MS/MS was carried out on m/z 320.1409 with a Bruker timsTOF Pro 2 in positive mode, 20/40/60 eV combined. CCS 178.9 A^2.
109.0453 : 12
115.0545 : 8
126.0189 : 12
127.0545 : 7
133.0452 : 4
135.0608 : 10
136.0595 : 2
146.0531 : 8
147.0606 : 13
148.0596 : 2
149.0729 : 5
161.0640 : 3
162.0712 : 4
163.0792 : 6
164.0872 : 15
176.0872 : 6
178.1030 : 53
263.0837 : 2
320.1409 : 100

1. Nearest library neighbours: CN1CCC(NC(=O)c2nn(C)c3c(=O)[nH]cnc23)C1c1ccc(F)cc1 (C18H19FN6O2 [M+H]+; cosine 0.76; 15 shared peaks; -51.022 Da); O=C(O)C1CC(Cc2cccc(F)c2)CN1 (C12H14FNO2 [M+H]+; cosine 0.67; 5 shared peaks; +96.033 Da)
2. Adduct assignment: [M+H]+
3. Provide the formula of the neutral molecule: C16H18FN3O3
4. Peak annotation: 178.1030 C11H13FN+, 164.0872 C10H11FN+, 147.0606 C10H8F+
5. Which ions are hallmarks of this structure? 109.0453 = fluorobenzyl
6. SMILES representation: COc1cc(C(=O)NC2CCN(C)C2c2ccc(F)cc2)on1
7. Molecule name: N-[2-(4-fluorophenyl)-1-methylpyrrolidin-3-yl]-3-methoxy-1,2-oxazole-5-carboxamide
